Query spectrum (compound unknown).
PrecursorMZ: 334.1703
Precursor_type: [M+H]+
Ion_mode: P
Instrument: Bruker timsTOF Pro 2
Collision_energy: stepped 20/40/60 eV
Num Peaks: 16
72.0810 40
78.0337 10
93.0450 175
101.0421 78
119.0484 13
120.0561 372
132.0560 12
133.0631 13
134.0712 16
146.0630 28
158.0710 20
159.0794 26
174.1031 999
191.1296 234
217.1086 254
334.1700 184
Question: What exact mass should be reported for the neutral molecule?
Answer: 333.1623
Question: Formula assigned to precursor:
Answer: C16H24N5OS+
Question: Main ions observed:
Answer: 217.1086 C11H13N4O+, 174.1031 C10H12N3+, 120.0561 C6H6N3+
Question: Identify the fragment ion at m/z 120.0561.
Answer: C6H6N3+
Question: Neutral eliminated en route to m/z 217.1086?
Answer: C5H11NS
Question: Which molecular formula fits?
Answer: C16H23N5OS
Question: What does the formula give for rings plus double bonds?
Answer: 8
Question: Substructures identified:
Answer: urea, thioether, pyridine
Question: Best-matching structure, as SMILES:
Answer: CC(C)C(NC(=O)NC1CCCSC1)c1nnc2ccccn12
